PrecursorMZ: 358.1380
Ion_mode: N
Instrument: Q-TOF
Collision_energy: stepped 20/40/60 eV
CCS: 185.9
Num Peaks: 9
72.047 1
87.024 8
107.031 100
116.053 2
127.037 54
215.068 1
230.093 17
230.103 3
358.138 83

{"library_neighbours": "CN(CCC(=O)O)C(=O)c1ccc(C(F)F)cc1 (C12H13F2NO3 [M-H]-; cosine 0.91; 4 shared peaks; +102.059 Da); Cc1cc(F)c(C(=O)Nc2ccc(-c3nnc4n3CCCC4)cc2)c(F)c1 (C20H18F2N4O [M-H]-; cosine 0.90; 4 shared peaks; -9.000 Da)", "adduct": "[M-H]-", "candidate_formulas": "C21H23ClFNO (+0.2 ppm), C16H20F3N3O3 (-1.1 ppm), C19H19F2N3O2 (+2.1 ppm); 71 CHNOPSFCl formulas within 10 ppm", "formula": "C19H19F2N3O2", "rdbe": "11", "smiles": "Cc1cc(C(=O)NCC2CC(=O)N(C)C2c2ccncc2)c(F)cc1F"}
